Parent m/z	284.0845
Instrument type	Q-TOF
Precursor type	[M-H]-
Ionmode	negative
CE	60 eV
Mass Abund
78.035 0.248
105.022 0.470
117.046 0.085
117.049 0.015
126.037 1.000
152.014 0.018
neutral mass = 285.0914
precursor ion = C15H11FN3O2-
fragments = 126.037 C6H5FNO-; 117.046 C7H5N2-; 105.022 C6H3NO-; 78.035 C5H4N-
formula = C15H12FN3O2
rdbe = 11
groups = amide, phenol, benzene ring, pyrazole, aryl fluoride
smiles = O=C(Cn1ncc2ccccc21)Nc1c(O)cccc1F
